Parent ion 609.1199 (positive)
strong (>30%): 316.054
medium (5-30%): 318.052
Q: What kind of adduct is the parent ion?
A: [2M+Na]+
Q: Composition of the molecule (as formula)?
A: C13H15N3OS2
Q: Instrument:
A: Bruker timsTOF Pro 2
Q: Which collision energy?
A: 40 eV
Q: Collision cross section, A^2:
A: 245.3
